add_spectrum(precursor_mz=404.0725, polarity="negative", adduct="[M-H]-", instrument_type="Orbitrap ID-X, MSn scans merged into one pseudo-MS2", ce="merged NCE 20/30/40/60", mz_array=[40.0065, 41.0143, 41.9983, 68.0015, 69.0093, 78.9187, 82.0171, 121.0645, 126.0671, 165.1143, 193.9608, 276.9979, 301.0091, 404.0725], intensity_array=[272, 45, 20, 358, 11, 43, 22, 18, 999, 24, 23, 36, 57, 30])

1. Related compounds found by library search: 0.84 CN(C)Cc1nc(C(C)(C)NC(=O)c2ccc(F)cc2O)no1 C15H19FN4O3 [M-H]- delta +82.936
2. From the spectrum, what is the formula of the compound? C17H20BrN5O2
3. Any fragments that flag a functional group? 78.9187 = bromide
4. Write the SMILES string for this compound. CN(C)Cc1nc(C(C)(C)NC(=O)c2cc3ccc(Br)cc3[nH]2)no1
